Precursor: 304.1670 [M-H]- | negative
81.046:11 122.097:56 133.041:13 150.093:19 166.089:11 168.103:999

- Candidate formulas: C16H23N3O3 (+1.1 ppm), C15H28ClNO3 (-4.9 ppm), C14H20FN7 (-7.0 ppm), C13H27N3O3S (-9.9 ppm); 16 CHNOPSFCl formulas within 10 ppm
- Molecular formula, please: C16H23N3O3
- Assign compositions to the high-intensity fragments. 168.103 C9H14NO2-; 122.097 C8H12N-
- Connectivity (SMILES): Cn1nccc1CCC(=O)N1C(C(=O)O)CC2CCCCC21
- Instrument: Bruker timsTOF Pro 2
- Energy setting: 60 eV
- CCS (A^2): 174.2
